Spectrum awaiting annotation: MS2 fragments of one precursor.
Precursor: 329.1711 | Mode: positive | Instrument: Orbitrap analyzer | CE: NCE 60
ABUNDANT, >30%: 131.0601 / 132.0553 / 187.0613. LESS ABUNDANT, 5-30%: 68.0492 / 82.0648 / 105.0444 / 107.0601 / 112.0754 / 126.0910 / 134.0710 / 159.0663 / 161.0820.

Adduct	[M+H]+
Formula	C16H20N6O2
Smiles	CN1CC(CCNC(=O)Nc2cnn(-c3ccncc3)c2)CC1=O
